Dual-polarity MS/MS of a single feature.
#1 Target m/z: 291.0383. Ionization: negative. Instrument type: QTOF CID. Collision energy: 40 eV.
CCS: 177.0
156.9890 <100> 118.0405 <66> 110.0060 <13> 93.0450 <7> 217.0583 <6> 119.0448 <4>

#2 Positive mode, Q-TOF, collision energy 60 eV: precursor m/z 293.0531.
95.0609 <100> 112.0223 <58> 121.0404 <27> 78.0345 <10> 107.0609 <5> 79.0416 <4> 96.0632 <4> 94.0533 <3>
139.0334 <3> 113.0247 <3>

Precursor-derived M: 292.0456 from 291.0383 as [M-H]-, 292.0458 from 293.0531 as [M+H]+.
Which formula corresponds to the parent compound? C12H12N4OS2. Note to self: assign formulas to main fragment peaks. from the [M-H]- precursor, 156.9890 C5H5N2S2-, 110.0060 C5H4NS-, 93.0450 C5H5N2-. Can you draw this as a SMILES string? c1cnccc1NC(=O)CSc1nnc(C2CC2)s1.
